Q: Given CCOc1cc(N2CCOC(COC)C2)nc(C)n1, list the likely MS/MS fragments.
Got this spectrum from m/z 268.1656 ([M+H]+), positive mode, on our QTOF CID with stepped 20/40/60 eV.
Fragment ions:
# m/z|Intensität %|Zuordnung
268.166|100|C13H22N3O3+
240.135|50|C11H18N3O3+
208.109|5|C10H14N3O2+
182.093|2|C8H12N3O2+
164.083|5|C8H10N3O+
152.083|10|C7H10N3O+
138.067|6|C6H8N3O+
138.056|2|
111.056|6|C5H7N2O+
97.040|2|
